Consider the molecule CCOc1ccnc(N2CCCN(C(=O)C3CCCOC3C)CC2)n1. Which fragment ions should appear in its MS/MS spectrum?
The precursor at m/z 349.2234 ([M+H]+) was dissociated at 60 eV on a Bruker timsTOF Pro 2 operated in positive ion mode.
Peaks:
95.024	18
99.081	9
124.051	75
138.067	47
150.067	11
152.083	100
178.098	9
180.114	10
